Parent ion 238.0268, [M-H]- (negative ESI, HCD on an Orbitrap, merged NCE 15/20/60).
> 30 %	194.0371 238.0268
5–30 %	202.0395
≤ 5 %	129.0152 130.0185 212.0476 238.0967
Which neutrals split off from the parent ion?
CO2 (carbon dioxide) to 194.0371
Proposed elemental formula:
C11H10ClNO3
Present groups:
carboxylic acid; lactam; benzene ring; aryl chloride
Structure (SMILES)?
O=C(O)c1cc(N2CCCC2=O)ccc1Cl
What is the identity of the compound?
2-CHLORO-5-(2-OXOPYRROLIDIN-1-YL)BENZOIC ACID
